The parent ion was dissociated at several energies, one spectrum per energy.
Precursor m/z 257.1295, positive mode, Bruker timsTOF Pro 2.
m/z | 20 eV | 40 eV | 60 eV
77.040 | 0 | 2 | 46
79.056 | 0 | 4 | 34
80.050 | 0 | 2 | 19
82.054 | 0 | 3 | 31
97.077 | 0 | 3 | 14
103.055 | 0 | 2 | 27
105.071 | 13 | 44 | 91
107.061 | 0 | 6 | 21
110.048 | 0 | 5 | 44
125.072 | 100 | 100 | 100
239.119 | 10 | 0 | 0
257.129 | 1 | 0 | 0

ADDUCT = [M+H]+
FORMULA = C15H16N2O2
SMILES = C(C(=O)Nc1cccn(C)c1=O)c1ccc(C)cc1
